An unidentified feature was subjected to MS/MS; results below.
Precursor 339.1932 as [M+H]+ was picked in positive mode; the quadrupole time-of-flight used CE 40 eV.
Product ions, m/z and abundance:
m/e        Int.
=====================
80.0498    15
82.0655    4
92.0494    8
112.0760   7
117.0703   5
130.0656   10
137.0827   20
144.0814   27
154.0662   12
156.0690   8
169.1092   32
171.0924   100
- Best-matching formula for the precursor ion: C18H23N6O+
- Annotated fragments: 171.0924 C11H11N2+; 169.1092 C7H13N4O+; 137.0827 C6H9N4+
- formula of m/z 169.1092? C7H13N4O+
- Formula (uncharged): C18H22N6O
- Unsaturation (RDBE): 11
- Detected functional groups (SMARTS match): methoxy; tertiary amine; benzene ring; pyrrolidine; pyrazole
- Assigned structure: COC1CN(Cc2cn[nH]c2-c2cccc(C)c2)CC1c1c[nH]nn1
